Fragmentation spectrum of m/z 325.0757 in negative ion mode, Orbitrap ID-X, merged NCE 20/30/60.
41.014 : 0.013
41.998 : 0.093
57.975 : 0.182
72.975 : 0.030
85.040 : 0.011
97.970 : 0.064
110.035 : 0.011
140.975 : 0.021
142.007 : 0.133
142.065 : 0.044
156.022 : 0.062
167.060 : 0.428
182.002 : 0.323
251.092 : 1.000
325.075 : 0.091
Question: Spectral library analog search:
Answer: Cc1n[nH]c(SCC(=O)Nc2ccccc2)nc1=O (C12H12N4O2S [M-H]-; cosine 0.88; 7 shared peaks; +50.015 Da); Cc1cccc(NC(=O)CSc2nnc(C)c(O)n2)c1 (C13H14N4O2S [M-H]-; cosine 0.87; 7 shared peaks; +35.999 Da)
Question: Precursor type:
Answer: [M-H]-
Question: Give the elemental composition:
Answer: C16H14N4O2S
Question: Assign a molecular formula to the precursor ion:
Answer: C16H13N4O2S-
Question: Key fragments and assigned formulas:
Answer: 182.002 C6H4N3O2S-; 142.007 C4H4N3OS-; 57.975 CNS-
Question: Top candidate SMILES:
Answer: Cc1n[nH]c(SCC(=O)Nc2ccc3ccccc3c2)nc1=O
